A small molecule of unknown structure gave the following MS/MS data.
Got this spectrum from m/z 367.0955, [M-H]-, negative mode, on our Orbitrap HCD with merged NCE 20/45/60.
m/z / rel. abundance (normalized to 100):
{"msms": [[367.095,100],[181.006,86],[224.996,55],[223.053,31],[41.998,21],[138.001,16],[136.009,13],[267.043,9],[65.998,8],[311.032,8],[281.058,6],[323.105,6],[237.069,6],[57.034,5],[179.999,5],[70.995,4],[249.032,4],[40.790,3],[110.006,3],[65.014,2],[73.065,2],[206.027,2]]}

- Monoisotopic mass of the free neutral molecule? 368.1042
- Which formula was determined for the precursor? C16H19N2O6S-
- What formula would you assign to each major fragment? 224.996 C8H5N2O4S-; 223.053 C10H11N2O2S-; 181.006 C7H5N2O2S-; 136.009 C6H4N2S-; 41.998 CNO-
- Can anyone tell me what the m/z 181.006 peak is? C7H5N2O2S-
- Seeing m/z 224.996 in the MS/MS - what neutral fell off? C8H14O2
- Are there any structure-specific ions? 41.998 = cyanate
- Top-ranked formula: C16H20N2O6S
- Double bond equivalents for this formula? 8
- Functional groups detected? carboxylic acid, ester, thiophene, pyrimidine
- Can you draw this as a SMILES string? Cc1c(C(=O)O)sc2[nH]c(=O)n(C(C)(C)C(=O)OC(C)(C)C)c(=O)c12
